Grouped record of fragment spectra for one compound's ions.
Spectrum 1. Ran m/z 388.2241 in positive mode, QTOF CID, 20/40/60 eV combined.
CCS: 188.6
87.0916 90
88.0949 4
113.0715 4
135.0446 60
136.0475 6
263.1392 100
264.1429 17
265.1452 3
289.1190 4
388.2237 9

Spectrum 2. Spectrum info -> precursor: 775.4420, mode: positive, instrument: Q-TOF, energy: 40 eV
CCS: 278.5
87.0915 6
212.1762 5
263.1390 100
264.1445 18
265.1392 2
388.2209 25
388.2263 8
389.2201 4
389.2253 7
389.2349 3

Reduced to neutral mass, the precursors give 387.2168 from 388.2241 as [M+H]+, 387.2174 from 775.4420 as [2M+H]+.
FORMULA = C21H29N3O4
FRAGMENTS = from the [2M+H]+ precursor, 263.1390 C14H19N2O3+, 212.1762 C11H22N3O+, 87.0915 C4H11N2+
SMILES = O=C(CCc1ccc2c(c1)OCO2)N1CCN(C(=O)NC2CCCCC2)CC1
